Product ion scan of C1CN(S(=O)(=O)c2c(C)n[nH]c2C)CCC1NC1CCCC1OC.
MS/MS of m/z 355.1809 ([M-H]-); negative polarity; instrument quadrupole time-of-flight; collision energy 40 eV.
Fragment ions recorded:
94.054:31[C5H6N2-] 110.049:15 158.015:100[C5H6N2O2S-] 355.183:78[C16H27N4O3S-]
